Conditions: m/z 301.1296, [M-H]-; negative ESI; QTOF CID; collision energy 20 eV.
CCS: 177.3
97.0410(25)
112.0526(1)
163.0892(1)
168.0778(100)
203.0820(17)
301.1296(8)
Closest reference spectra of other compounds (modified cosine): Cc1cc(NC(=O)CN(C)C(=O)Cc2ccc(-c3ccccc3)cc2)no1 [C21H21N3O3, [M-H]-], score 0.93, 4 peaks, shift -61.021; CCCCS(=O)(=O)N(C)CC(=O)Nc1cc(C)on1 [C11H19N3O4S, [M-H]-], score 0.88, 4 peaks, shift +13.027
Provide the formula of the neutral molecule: C15H18N4O3
Assign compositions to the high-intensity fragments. 203.0820 C11H11N2O2-; 168.0778 C7H10N3O2-; 97.0410 C4H5N2O-
What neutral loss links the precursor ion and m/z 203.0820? C4H6N2O
Key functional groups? amide; primary amine; benzene ring
Structure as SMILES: Cc1cc(NC(=O)CN(C)C(=O)C(N)c2ccccc2)no1
